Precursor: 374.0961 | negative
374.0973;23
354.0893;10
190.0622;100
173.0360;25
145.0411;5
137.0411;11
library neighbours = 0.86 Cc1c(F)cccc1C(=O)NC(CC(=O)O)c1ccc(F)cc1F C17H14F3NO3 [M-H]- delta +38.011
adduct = [M-H]-
neutral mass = 375.1031
formula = C18H15F2N3O4
neutral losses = FH (hydrogen fluoride) to 354.0893
groups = carboxylic acid; amide; benzene ring; imidazole; aryl fluoride
smiles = O=C(O)CC(NC(=O)Cn1c(=O)[nH]c2ccccc21)c1ccc(F)cc1F
instrument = Bruker timsTOF Pro 2
collision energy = 20 eV
ccs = 180.9
